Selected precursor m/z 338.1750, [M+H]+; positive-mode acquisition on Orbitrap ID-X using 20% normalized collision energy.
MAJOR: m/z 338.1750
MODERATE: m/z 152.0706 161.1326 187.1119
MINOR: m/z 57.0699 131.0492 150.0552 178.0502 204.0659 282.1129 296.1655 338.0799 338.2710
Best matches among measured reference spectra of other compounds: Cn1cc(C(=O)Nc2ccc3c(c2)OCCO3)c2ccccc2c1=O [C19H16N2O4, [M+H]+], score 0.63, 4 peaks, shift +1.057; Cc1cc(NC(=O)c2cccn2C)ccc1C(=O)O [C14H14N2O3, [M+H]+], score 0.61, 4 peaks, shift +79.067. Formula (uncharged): C21H23NO3. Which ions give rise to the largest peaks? 282.1129 C17H16NO3+; 187.1119 C13H15O+; 161.1326 C12H17+; 152.0706 C8H10NO2+; 131.0492 C9H7O+; 57.0699 C4H9+. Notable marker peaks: 57.0699 = butyl cation. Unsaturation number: 11. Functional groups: amide, benzene ring. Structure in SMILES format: CC(C)(C)c1ccc(C=CC(=O)Nc2ccc3c(c2)OCCO3)cc1.
